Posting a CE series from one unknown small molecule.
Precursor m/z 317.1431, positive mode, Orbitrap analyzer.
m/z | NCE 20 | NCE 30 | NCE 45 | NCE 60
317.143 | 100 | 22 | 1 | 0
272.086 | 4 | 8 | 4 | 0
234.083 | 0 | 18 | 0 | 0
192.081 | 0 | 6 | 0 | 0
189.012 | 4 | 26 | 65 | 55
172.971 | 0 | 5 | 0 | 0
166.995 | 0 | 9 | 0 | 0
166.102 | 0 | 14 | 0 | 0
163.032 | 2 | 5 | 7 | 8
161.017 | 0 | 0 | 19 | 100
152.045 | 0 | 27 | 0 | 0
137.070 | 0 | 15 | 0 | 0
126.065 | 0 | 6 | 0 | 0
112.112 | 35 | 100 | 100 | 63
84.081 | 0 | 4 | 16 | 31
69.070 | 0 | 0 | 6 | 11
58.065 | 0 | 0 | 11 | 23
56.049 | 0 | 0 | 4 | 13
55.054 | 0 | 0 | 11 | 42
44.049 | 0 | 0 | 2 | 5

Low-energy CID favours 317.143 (C16H21N4OS+), whereas high-energy CID favours 161.017 (C8H5N2S+).
1. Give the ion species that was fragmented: [M+H]+
2. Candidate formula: C16H20N4OS
3. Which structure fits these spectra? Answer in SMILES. CCN1CCC(NC(=O)c2cnc(-c3ccccn3)s2)CC1
